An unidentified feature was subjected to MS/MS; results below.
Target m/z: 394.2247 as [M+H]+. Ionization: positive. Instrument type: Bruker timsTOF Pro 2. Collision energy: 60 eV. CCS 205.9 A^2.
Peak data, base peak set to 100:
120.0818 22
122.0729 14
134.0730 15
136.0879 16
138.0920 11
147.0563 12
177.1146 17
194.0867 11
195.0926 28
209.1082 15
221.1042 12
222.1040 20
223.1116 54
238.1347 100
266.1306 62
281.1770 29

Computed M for [M+H]+: 394.2247 - 1.0073 = 393.2174
Q: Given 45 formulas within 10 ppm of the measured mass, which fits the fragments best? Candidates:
C13H29FN9O2P +2.1 ppm, 79%
C22H27N5O2 +2.4 ppm, 97%
C17H25F2N9 -6.8 ppm, 88%
C20H26F3N5 +8.6 ppm, 88%
Annotation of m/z 147.0563 as C8H7N2O+ requires C22H27N5O2; C17H25F2N9 cannot supply it.
C22H27N5O2 is favoured by the fragmentation data (+2.4 ppm; RDBE 12).
Reading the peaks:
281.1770 C17H21N4+, loss of C5H7NO2
266.1306 C16H16N3O+, loss of C6H12N2O
238.1347 C15H16N3+, loss of C7H12N2O2
195.0926 C13H11N2+, loss of C9H17N3O2
120.0818 C8H10N+, loss of C14H18N4O2
Correct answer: Cc1ccccc1C(N)C(=O)Nc1ccc(N2CCN(C(=O)C3CC3)CC2)nc1 with formula C22H27N5O2
